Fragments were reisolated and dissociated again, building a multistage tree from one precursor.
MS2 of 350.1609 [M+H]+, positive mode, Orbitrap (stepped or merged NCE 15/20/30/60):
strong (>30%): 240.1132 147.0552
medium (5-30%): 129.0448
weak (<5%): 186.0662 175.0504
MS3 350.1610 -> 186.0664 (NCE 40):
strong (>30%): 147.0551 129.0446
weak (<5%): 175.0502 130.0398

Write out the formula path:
C19H20N5O2+ -(C9H12N2O)-> C10H8N3O+
Formula: C19H19N5O2
Smiles: Cc1ccc(OC2CCCN(C(=O)c3cnc4ccccc4n3)C2)nn1
